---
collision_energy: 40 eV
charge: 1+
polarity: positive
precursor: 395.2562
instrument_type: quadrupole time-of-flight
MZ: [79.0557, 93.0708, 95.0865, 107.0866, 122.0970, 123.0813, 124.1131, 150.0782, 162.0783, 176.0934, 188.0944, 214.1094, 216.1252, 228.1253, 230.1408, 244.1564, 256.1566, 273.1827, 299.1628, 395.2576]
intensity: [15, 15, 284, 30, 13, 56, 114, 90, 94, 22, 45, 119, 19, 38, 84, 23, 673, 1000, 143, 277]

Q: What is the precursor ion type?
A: [M+H]+
Q: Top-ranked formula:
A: C22H30N6O
Q: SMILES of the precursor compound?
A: c12cnn(C)c1ncnc2N1CCC(C2(NC(=O)CC3=CCCCC3)CC2)CC1
Q: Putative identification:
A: 2-(cyclohex-1-en-1-yl)-N-[1-(1-{1-methyl-1H-pyrazolo[3,4-d]pyrimidin-4-yl}piperidin-4-yl)cyclopropyl]acetamide
